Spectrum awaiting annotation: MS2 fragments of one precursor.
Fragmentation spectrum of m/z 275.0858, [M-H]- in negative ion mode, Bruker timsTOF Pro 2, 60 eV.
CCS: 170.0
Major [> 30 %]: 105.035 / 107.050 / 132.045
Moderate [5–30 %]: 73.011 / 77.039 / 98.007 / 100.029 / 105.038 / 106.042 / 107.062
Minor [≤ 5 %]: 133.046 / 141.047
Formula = C14H16N2O2S
Smiles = Cc1ccc(O)c(C(=O)NC(C)c2csc(C)n2)c1
